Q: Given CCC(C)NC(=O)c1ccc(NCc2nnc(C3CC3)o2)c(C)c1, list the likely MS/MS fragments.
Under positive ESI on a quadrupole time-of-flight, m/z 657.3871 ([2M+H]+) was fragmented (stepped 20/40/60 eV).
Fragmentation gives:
strong (>30%): 219.150 329.198
medium (5-30%): 111.055 163.087 256.108
weak (<5%): 120.081
Collision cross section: 255.1
